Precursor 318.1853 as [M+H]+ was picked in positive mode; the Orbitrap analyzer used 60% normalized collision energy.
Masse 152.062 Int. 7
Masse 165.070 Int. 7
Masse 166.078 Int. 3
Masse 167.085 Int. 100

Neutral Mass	317.1780
Candidate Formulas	C22H23NO (+0.2 ppm), C14H24F5NO (+0.7 ppm), C9H22F3N7O2 (-2.2 ppm), C10H26F2N5O2P (-3.8 ppm); 10 CHNOPSFCl formulas within 5 ppm
Formula	C22H23NO
Groups	alcohol; secondary amine; benzene ring
Name	2-[([1,1'-biphenyl]-4-ylmethyl)amino]-1-phenyl-1-propanol
Smiles	CC(NCc1ccc(-c2ccccc2)cc1)C(O)c1ccccc1
